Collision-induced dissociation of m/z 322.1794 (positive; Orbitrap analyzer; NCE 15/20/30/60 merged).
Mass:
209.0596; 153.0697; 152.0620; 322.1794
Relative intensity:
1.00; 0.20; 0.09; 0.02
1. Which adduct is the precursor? [M+H]+
2. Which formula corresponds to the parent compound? C21H23NO2
3. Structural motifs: lactam, alcohol, benzene ring
4. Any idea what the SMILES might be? C1CC(C)CCC1N1C(=O)c2ccccc2C1(O)c1ccccc1
